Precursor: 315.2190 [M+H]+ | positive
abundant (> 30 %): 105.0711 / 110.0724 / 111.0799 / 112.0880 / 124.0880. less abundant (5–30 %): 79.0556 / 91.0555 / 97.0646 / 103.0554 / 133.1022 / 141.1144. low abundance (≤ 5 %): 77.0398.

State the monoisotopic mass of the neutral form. 314.2107
From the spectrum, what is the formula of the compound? C18H26N4O
Proposed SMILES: CCc1ccc(C(C)CC(=O)NCC(C)c2nncn2C)cc1
Which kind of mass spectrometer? Bruker timsTOF Pro 2
CE: 60 eV
CCS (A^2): 173.2
